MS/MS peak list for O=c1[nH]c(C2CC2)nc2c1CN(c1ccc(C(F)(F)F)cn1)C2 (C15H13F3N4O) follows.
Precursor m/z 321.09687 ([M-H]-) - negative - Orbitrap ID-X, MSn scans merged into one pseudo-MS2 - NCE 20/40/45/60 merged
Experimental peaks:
w (0-5%)	94.00990
m (5-30%)	41.99827 [CNO-]; 66.03475; 149.07193 [C8H9N2O-]; 161.03331 [C6H4F3N2-]; 174.06719 [C9H8N3O-]; 294.08595 [C14H11F3N3O-]
s (30-100%)	321.09682 [C15H12F3N4O-]
